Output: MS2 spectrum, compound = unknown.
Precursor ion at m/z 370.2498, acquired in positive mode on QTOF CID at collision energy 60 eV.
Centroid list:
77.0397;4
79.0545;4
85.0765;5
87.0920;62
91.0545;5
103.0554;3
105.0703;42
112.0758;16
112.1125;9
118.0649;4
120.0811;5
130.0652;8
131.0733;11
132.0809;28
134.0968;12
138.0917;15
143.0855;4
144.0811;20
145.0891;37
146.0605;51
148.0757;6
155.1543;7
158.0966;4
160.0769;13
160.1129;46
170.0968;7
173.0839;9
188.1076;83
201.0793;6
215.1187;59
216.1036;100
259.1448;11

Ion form [M+H]+; neutral M computed as 370.2498 - 1.0073 = 369.2425.
Against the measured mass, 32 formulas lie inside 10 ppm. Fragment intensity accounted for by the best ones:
C15H31N9S +0.6 ppm, 63%
C22H31N3O2 +2.4 ppm, 99%
C17H32ClN7 +4.7 ppm, 74%
C15H28FN9O +6.6 ppm, 75%
Going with C22H31N3O2 here - most fragments fit it, +2.4 ppm off, RDBE 9.
Which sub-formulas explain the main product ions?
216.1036 C13H14NO2+, loss of C9H18N2
215.1187 C13H15N2O+, loss of C9H17NO
188.1076 C12H14NO+, loss of C10H18N2O
160.1129 C11H14N+, loss of C11H18N2O2
146.0605 C9H8NO+, loss of C13H24N2O
145.0891 C10H11N+, loss of C12H21N2O2
132.0809 C9H10N+, loss of C13H22N2O2
105.0703 C8H9+, loss of C14H23N3O2
87.0920 C4H11N2+, loss of C18H21NO2
Here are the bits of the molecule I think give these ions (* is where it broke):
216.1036 *C(=O)C1CCN(c2cc(C)cc(C)c2)C1=O
188.1076 *C1CCN(c2cc(C)cc(C)c2)C1=O
146.0605 *C(=O)N(*)c1cc(C)cc(C)c1
145.0891 *CCN(*)c1cc(C)cc(C)c1
Hit: 3-(4-cyclopentylpiperazine-1-carbonyl)-1-(3,5-dimethylphenyl)pyrrolidin-2-one, C22H31N3O2, Cc1cc(C)cc(N2CCC(C(=O)N3CCN(C4CCCC4)CC3)C2=O)c1
Spatial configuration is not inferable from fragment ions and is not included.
